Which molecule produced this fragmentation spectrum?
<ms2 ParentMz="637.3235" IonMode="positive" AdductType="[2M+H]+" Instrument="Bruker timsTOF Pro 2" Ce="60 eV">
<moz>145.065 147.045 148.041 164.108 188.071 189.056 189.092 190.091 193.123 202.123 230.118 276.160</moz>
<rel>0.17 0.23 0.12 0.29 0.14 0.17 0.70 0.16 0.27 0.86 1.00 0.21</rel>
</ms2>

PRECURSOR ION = C34H45N4O8+
FORMULA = C17H22N2O4
SMILES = CCCOc1ccc(C2NC(=O)NC(C)=C2C(=O)OCC)cc1
NAME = ethyl 6-methyl-2-oxo-4-(4-propoxyphenyl)-1,2,3,4-tetrahydropyrimidine-5-carboxylate
